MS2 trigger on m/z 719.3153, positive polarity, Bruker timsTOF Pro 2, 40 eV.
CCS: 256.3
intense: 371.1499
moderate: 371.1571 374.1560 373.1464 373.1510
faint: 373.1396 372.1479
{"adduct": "[2M+Na]+", "formula": "C17H24N4O2S"}
